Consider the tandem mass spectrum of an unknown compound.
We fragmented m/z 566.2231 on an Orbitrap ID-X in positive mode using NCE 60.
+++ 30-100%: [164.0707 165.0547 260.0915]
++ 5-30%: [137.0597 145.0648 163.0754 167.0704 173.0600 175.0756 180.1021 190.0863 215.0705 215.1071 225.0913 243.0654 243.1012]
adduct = [M+H]+
formula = C27H35NO12
name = Ipecoside
smiles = C=CC1C(OC2OC(CO)C(O)C(O)C2O)OC=C(C(=O)OC)C1CC1c2cc(O)c(O)cc2CCN1C(C)=O
